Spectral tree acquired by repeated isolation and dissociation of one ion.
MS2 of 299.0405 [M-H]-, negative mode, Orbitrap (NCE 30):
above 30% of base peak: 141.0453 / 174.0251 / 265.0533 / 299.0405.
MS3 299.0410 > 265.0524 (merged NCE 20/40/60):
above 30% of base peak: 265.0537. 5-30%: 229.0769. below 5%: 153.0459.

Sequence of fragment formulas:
C16H12ClN2S- -(H2S)-> C16H10ClN2-
formula: C16H13ClN2S
smiles: NC(=S)c1cn(Cc2ccc(Cl)cc2)c2ccccc12
name: 1-(4-chlorobenzyl)-1H-indole-3-carbothioamide
